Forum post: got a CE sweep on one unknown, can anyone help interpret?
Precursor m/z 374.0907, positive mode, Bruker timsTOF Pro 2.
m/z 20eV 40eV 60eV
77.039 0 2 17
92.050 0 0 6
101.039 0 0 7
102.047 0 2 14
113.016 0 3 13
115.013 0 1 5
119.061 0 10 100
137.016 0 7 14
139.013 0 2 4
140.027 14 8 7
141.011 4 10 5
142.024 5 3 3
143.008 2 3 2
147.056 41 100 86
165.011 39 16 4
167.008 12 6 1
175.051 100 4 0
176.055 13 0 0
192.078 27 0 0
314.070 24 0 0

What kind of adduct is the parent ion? [M+H]+
Label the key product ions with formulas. 314.070 C16H13ClN3O2+, 165.011 C9H6ClO+, 147.056 C8H7N2O+, 140.027 C7H7ClN+, 137.016 C8H6Cl+, 119.061 C7H7N2+, 113.016 C6H6Cl+, 102.047 C8H6+
Empirical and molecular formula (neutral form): C18H16ClN3O4
Which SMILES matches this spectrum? C(=O)(Cn1c(=O)[nH]c2ccccc21)NC(CC(=O)O)c1cccc(Cl)c1
Name: 3-(3-chlorophenyl)-3-[2-(2-oxo-2,3-dihydro-1H-1,3-benzodiazol-1-yl)acetamido]propanoic acid
